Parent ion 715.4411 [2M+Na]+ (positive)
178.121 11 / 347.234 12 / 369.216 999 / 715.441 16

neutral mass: 346.2256
formula: C20H30N2O3
fragments: 369.216 C20H30N2NaO3+
rdbe: 7
name: N-[3-(3-methoxyphenyl)propyl]-4-(oxolan-2-yl)piperidine-1-carboxamide
smiles: COc1cccc(CCCNC(=O)N2CCC(C3CCCO3)CC2)c1
instrument: Bruker timsTOF Pro 2
collision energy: 20/40/60 eV combined
ccs: 265.5
